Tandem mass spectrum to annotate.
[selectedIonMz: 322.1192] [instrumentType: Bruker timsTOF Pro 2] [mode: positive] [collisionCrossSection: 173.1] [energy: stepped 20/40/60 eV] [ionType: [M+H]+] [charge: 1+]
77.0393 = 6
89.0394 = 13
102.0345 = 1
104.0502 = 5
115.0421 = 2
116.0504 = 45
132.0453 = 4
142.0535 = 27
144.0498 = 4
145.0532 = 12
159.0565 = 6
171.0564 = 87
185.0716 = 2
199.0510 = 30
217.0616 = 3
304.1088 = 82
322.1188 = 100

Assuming [M+H]+, what neutral mass results? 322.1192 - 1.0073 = 321.1119 Da.
Q: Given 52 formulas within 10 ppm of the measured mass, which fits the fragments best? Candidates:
C9H17FN7O3P +1.5 ppm, 99%
C18H15N3O3 +1.8 ppm, 99%
C13H16ClN7O +4.5 ppm, 99%
C12H16N7O2P +5.0 ppm, 99%
C11H12FN9O2 +6.6 ppm, 99%
Fragment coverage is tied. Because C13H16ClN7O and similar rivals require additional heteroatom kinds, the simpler C18H15N3O3 is chosen (+1.8 ppm; RDBE 13).
Assigned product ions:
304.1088 C18H14N3O2+, loss of water (H2O)
199.0510 C11H7N2O2+, loss of C7H9NO
171.0564 C10H7N2O+, loss of C8H9NO2
142.0535 C9H6N2+, loss of C9H10NO3
132.0453 C8H6NO+, loss of C10H10N2O2
116.0504 C8H6N+, loss of C10H10N2O3
104.0502 C7H6N+, loss of C11H10N2O3
89.0394 C7H5+, loss of C11H11N3O3
77.0393 C6H5+, loss of C12H11N3O3; phenyl
Bond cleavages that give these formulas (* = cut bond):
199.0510 *C(=O)c1nn(-c2ccccc2)ccc1=O
171.0564 *c1nn(-c2ccccc2)ccc1=O
77.0393 *c1ccccc1
Final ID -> COc1ccccc1NC(=O)c1nn(-c2ccccc2)ccc1=O | C18H15N3O3
